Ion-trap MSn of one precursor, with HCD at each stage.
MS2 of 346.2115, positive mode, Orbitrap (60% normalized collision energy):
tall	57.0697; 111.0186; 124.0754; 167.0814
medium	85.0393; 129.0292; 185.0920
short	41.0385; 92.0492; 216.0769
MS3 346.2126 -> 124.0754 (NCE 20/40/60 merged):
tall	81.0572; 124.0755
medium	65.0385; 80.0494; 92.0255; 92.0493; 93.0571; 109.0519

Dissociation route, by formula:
C19H28N3O3+ -(C12H18N2O2)-> C7H10NO+
1. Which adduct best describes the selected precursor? [M+H]+
2. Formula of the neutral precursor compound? C19H27N3O3
3. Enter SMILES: CC(C)COc1nn(CC(C)C)cc1C(=O)Nc1cccc(OC)c1
